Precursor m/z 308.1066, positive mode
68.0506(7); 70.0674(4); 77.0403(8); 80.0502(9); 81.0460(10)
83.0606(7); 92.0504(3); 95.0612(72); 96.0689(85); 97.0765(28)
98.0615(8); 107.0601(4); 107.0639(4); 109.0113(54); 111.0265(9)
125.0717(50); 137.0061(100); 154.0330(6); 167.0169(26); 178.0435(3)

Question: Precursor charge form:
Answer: [M+H]+
Question: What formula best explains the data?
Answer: C14H17N3O3S
Question: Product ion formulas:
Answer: 167.0169 C8H7O2S+, 137.0061 C7H5OS+, 125.0717 C6H9N2O+, 109.0113 C6H5S+, 97.0765 C5H9N2+, 96.0689 C5H8N2+, 95.0612 C5H7N2+, 81.0460 C4H5N2+
Question: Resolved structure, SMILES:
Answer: Cn1cc(C(CO)NC(=O)c2cc3c(s2)CCOC3)cn1
Question: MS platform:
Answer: Bruker timsTOF Pro 2
Question: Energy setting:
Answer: 60 eV
Question: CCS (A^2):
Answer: 180.7
